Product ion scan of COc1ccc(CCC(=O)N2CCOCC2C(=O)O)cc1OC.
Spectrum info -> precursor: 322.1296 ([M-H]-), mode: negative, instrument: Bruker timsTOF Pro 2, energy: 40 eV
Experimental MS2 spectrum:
209.0824 100
191.0700 3
176.0469 3 C10H8O3-
161.0240 20
150.0691 25 C9H10O2-
149.0601 7 C9H9O2-
133.0664 3 C9H9O-
130.0516 30 C5H8NO3-
